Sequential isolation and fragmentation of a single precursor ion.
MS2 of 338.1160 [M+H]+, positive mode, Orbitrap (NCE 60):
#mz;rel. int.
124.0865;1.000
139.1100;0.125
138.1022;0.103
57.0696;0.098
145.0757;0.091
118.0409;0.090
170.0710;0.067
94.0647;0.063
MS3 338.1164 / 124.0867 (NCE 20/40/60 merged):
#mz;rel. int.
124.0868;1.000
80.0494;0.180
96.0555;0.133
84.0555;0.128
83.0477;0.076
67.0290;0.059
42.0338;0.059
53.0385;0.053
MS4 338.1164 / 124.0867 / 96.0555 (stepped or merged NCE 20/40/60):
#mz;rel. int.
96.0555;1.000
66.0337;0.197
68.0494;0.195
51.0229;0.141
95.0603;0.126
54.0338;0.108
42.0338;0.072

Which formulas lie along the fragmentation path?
C15H20N3O4S+, minus C9H10O4S gives C6H10N3+, minus C2H4 gives C4H6N3+
FORMULA: C15H19N3O4S
SMILES: c1c(NS(=O)(=O)c2ccc(C)c(C(=O)O)c2)n[nH]c1C(C)(C)C
NAME: 5-[(3-tert-butyl-1H-pyrazol-5-yl)sulfamoyl]-2-methylbenzoic acid
